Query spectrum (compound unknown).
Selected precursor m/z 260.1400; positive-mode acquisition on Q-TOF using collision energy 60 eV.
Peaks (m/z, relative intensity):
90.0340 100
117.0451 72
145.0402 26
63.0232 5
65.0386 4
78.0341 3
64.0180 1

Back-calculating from [M+H]+, 260.1400 - 1.0073 yields a neutral mass of 259.1327 Da.
Mass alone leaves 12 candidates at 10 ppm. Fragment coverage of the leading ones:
C7H17N9S -0.2 ppm, 66%
C14H17N3O2 +2.5 ppm, 100%
C7H14FN9O +8.4 ppm, 66%
C14H17N3O2 (+2.5 ppm, RDBE 8) gives the best fit to the product ions.
Observed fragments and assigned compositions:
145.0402 C8H5N2O+, loss of C6H13NO
117.0451 C7H5N2+, loss of C7H13NO2
90.0340 C6H4N+, loss of C8H14N2O2
65.0386 C5H5+, loss of C9H13N3O2
63.0232 C5H3+, loss of C9H15N3O2
Rough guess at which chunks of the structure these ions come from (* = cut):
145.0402 *C(=O)c1cn2ccccc2n1
117.0451 *c1cn2ccccc2n1
Correct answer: COCCN(C(=O)c1cn2ccccc2n1)C1CC1 with formula C14H17N3O2
